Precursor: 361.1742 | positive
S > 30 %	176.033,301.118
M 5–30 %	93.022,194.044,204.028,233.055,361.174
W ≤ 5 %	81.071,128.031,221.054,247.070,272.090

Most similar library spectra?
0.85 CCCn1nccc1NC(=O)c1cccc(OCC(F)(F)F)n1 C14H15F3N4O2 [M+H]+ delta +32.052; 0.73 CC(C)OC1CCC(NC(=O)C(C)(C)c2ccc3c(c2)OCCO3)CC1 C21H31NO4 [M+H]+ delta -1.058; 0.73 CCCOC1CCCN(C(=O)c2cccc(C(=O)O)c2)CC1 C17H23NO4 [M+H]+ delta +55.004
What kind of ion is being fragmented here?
[M+H]+
Formula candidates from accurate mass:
C17H23F3N2O3 (+2.3 ppm), C15H20N8O3 (+3.0 ppm), C19H24N2O5 (-4.4 ppm); 69 CHNOPSFCl formulas within 10 ppm
Best-fit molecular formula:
C17H23F3N2O3
Peak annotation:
301.118 C14H16F3N2O2+, 233.055 C9H8F3N2O2+, 204.028 C8H5F3NO2+, 176.033 C7H5F3NO+, 81.071 C6H9+
Any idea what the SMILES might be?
CCCOC1CCCN(C(=O)c2cccc(OCC(F)(F)F)n2)CC1
Instrument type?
Bruker timsTOF Pro 2
CE:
stepped 20/40/60 eV
CCS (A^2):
177.0
